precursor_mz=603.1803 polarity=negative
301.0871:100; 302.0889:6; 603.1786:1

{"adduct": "[2M-H]-", "formula": "C12H18N2O5S", "instrument": "Bruker timsTOF Pro 2", "collision_energy": "20 eV", "ccs": "226.9"}
